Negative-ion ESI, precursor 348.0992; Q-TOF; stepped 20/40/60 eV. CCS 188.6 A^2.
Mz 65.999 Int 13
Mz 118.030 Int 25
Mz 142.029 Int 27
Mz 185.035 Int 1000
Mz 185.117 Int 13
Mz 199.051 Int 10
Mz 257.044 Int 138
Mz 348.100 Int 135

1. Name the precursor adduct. [M-H]-
2. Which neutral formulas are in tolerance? C19H15N3O4 (+0.6 ppm), C10H21ClFN3O7 (+3.6 ppm), C11H26Cl2N3O3P (-6.9 ppm); 88 CHNOPSFCl formulas within 10 ppm
3. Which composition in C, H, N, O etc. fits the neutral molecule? C19H15N3O4
4. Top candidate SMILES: O=C(Cn1cnc2c(oc3ccccc32)c1=O)NOCc1ccccc1
